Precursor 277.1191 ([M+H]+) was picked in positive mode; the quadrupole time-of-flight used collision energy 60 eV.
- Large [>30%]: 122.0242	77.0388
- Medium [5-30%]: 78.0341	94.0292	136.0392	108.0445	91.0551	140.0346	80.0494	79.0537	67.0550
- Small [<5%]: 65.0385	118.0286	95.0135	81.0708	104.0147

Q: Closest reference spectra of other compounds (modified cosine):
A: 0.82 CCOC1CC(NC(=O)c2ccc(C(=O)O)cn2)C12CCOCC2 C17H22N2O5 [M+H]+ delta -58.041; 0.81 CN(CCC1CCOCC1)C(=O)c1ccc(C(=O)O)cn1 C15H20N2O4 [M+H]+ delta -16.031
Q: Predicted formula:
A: C14H16N2O4
Q: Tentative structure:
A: O=C(O)c1ccc(C(=O)NC2COC3(CCC3)C2)nc1
